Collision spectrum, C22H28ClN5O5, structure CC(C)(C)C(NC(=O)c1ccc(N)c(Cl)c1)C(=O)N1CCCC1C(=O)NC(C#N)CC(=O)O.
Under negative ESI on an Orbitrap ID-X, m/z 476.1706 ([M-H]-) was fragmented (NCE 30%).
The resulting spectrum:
405.169 39 C20H26ClN4O3-
265.074 100
221.084 24 C12H14ClN2-
210.087 8
139.087 84 C7H11N2O-
